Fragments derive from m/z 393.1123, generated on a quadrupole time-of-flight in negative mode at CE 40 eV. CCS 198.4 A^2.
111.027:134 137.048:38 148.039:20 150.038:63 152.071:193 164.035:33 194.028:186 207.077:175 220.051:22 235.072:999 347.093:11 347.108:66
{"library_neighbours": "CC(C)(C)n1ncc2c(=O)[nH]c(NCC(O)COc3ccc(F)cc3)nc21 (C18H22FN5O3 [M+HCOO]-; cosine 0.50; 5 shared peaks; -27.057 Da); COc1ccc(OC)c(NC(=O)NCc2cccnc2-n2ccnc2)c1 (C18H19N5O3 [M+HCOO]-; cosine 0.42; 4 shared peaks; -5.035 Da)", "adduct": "[M+HCOO]-", "candidate_formulas": "C17H20N2O4S (-0.8 ppm), C11H21N6O3PS (+2.2 ppm), C16H18FN4O2P (-3.0 ppm), C10H17F5N6S (-4.2 ppm), C11H26FN2O3PS2 (+9.9 ppm); 93 CHNOPSFCl formulas within 10 ppm", "formula": "C17H20N2O4S", "fragments": "347.108 C17H19N2O4S-, 235.072 C11H11N2O4-, 207.077 C10H11N2O3-, 194.028 C9H8NO2S-, 152.071 C8H10NO2-, 150.038 C8H8NS-, 137.048 C7H7NO2-, 111.027 C6H7S-", "neutral_losses": "CH2O2 (formic acid from the adduct) to 347.108", "rdbe": "9", "groups": "amide; methoxy; benzene ring; thiophene", "smiles": "COc1cc(NC(=O)CNC(=O)c2cc(C)c(C)s2)cc(OC)c1"}
